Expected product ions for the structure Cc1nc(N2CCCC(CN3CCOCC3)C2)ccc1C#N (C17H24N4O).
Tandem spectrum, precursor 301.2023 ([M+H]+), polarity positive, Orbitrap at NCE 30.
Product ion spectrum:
+++ (over 30%):
160.0868, 214.1337
++ (5 to 30%):
100.0755, 301.2023
+ (up to 5%):
146.0712
